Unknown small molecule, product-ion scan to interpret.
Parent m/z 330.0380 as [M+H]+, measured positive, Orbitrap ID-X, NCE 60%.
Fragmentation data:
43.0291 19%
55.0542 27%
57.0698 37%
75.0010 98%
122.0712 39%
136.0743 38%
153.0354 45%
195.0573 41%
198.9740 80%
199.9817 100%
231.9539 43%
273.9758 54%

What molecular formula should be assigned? C11H16BrN5S
Connectivity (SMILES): Cc1c(Br)c(-c2nnc(NCC(C)C)s2)nn1C
